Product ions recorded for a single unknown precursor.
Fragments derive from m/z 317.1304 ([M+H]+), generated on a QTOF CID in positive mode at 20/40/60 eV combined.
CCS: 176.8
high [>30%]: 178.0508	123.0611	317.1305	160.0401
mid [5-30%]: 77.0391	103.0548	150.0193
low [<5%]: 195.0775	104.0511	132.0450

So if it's [M+H]+, the molecule itself is 317.1304 - 1.0073 = 316.1231 Da.
Accurate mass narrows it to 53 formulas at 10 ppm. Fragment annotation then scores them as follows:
C10H17FN8OS +0.4 ppm, 100%
C14H18F2N2O4 -1.1 ppm, 100%
C17H17FN2O3 +2.5 ppm, 100%
C10H14F2N8O2 +7.4 ppm, 100%
NOTE: C17H17FN2O3 and C14H18F2N2O4 tie on coverage -> reporting C17H17FN2O3 (+2.5 ppm, RDBE 10)
So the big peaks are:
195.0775 C9H11N2O3+, loss of C8H7F
178.0508 C9H8NO3+, loss of C8H10FN
150.0193 C7H4NO3+, loss of C10H14FN
123.0611 C8H8F+, loss of C9H10N2O3
77.0391 C6H5+, loss of C11H13FN2O3; phenyl
Substructures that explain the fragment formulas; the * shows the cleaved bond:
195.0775 *NC(=O)c1coc2c1C(=O)NCCC2
178.0508 *C(=O)c1coc2c1C(=O)NCCC2
123.0611 *Cc1ccc(C)c(F)c1
The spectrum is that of N-[(3-fluoro-4-methylphenyl)methyl]-4-oxo-4H,5H,6H,7H,8H-furo[3,2-c]azepine-3-carboxamide, C17H17FN2O3, SMILES Cc1ccc(CNC(=O)c2coc3c2C(=O)NCCC3)cc1F.
